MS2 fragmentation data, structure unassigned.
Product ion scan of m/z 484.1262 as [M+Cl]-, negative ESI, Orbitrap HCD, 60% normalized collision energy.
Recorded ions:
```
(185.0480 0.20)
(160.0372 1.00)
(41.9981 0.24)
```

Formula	C22H22F3N3O4
Smiles	COCCOc1ccc(C2NC(=O)NC(C)=C2C(=O)Nc2ccccc2C(F)(F)F)cc1
